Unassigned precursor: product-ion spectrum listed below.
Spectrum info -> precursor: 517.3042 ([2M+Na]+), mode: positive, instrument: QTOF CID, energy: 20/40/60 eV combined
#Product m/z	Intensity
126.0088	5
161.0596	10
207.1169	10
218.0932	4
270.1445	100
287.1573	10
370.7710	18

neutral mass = 247.1572
precursor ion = C30H42N2NaO4+
fragments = 270.1445 C15H21NNaO2+; 161.0596 C10H9O2+
formula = C15H21NO2
rdbe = 6
groups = amide; benzene ring
smiles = Cc1ccc(C(N)=O)cc1OCCC1CCCC1
